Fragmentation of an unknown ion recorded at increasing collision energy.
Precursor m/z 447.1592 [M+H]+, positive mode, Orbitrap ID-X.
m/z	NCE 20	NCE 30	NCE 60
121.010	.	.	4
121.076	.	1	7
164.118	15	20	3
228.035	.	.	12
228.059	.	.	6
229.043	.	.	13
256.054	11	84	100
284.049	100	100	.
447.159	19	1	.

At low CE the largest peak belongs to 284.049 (C14H10N3O2S+); by high CE, 256.054 (C13H10N3OS+) is largest.
1. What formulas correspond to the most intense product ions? 284.049 C14H10N3O2S+; 256.054 C13H10N3OS+; 164.118 C9H14N3+
2. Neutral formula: C23H22N6O2S
3. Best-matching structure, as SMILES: c1(N2CCN(C(=O)Cn3nc(C)c4sc(-c5ccccc5)nc4c3=O)CC2)ccccn1
4. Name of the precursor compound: 7-METHYL-5-{2-OXO-2-[4-(PYRIDIN-2-YL)PIPERAZIN-1-YL]ETHYL}-2-PHENYL-4H,5H-[1,3]THIAZOLO[4,5-D]PYRIDAZIN-4-ONE
